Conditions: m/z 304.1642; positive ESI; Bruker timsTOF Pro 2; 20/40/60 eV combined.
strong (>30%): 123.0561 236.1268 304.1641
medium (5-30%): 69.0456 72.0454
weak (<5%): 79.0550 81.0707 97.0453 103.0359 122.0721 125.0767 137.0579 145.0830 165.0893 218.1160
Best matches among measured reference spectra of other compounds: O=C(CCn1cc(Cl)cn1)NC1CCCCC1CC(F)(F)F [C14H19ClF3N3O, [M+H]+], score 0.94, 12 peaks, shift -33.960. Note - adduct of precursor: [M+H]+. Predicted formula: C14H20F3N3O. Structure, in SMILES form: O=C(CCn1cccn1)NC1CCCCC1CC(F)(F)F.
